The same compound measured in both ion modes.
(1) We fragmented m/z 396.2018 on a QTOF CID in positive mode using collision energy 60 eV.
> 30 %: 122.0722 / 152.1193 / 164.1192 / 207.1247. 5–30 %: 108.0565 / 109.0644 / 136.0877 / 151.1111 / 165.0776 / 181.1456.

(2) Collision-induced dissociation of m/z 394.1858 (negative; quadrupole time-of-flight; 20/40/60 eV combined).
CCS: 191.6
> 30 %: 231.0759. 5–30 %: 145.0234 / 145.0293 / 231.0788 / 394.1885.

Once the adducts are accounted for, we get 395.1945 from 396.2018 as [M+H]+, 395.1931 from 394.1858 as [M-H]-.
Molecular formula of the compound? C19H24F3N5O. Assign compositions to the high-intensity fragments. from the [M+H]+ precursor, 207.1247 C10H15N4O+, 165.0776 C7H9N4O+. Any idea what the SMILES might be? CC(NC(=O)NCCc1nnc2n1CCCCC2)c1ccc(C(F)(F)F)cc1.
